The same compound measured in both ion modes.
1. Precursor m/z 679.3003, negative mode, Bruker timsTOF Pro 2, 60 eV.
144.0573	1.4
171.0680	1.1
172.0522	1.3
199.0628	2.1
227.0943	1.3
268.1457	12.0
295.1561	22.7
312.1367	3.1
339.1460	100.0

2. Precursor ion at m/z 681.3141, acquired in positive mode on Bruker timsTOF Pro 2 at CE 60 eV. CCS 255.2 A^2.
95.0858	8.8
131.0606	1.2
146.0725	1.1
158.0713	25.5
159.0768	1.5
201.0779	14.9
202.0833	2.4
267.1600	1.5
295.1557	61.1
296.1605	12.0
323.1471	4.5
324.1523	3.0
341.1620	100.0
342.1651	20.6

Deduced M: 340.1538 from 679.3003 as [2M-H]-, 340.1534 from 681.3141 as [2M+H]+.
{"formula": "C18H20N4O3", "fragments": "from the [2M-H]- precursor, 339.1460 C18H19N4O3-; 312.1367 C17H18N3O3-; 295.1561 C17H19N4O-", "smiles": "O=C(O)C12CCC(C(=O)NCc3cccc(-n4cncn4)c3)(CC1)C2", "name": "4-({[3-(1H-1,2,4-triazol-1-yl)phenyl]methyl}carbamoyl)bicyclo[2.2.1]heptane-1-carboxylic acid"}
